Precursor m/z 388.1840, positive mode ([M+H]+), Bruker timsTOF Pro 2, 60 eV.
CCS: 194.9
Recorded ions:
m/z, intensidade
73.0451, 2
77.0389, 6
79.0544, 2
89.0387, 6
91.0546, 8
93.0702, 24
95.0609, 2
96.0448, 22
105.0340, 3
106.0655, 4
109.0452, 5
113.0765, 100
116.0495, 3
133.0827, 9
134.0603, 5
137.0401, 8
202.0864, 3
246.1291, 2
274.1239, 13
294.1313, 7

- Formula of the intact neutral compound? C21H23F2N3O2
- Structure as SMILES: CC1(C(=O)NCc2ccc(C(=O)Nc3ccncc3)cc2)CCC(F)(F)CC1
